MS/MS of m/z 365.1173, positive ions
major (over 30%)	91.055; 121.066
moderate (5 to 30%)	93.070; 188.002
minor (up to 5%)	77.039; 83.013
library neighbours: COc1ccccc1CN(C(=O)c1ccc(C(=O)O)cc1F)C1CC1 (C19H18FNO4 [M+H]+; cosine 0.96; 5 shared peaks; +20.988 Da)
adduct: [M+H]+
candidate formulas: C17H20N2O5S (+2.0 ppm), C12H21ClF4N4S (-3.1 ppm), C13H19F2N4O4P (-3.2 ppm), C12H21ClN6O3S (+4.4 ppm), C13H13F5N6O (+8.0 ppm); 124 CHNOPSFCl formulas within 10 ppm
formula: C17H20N2O5S
fragments: 188.002 C6H6NO4S+, 121.066 C8H9O+, 93.070 C7H9+, 91.055 C7H7+
diagnostic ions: 91.055 = benzyl/tropylium
groups: amide; methoxy; sulfonamide; benzene ring; furan
smiles: CNS(=O)(=O)c1cc(C(=O)N(Cc2ccccc2OC)C2CC2)co1
instrument: Bruker timsTOF Pro 2
collision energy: 40 eV
ccs: 185.3
